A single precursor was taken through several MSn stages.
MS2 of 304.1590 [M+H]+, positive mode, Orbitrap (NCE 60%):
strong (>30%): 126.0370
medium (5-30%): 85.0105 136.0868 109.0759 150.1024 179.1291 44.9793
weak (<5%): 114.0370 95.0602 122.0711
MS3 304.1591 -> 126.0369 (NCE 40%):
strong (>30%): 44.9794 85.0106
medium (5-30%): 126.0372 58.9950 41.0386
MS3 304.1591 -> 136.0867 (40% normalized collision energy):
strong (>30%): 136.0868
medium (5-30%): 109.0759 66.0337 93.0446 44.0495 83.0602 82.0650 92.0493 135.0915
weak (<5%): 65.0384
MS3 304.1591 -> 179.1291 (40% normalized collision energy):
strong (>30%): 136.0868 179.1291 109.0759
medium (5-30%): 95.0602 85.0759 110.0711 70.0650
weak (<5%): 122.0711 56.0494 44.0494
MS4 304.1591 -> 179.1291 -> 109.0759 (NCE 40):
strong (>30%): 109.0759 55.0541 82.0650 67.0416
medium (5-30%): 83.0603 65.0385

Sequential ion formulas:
C15H22N5S+ -(C9H14N4)-> C6H8NS+
C15H22N5S+ -(C8H12N2S)-> C7H10N3+
C15H22N5S+ -(C6H7NS)-> C9H15N4+
Top-ranked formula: C15H21N5S
Q: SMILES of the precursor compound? Cc1nc(C)c(CN2CCN(c3ncncc3C)CC2)s1
